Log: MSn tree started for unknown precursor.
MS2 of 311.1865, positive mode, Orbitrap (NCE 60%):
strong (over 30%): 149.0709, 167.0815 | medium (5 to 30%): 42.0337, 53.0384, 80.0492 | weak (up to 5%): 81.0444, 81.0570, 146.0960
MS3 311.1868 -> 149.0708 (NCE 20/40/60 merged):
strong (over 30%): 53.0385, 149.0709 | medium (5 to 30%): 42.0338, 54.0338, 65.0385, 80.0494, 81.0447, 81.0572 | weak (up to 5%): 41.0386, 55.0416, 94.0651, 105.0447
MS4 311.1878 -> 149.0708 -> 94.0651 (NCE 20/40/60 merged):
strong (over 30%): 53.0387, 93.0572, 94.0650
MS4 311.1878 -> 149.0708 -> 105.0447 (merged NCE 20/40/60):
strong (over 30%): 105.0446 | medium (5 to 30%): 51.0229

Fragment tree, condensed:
C18H23N4O+ -(C10H14N2)-> C8H9N2O+ -(C2HNO)-> C6H8N+
C18H23N4O+ -(C10H14N2)-> C8H9N2O+ -(C2H4O)-> C6H5N2+
Precursor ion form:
[M+H]+
What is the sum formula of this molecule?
C18H22N4O
Elucidated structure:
Cn1nc(C(=O)N2CCC(c3ccccn3)CC2)cc1C1CC1
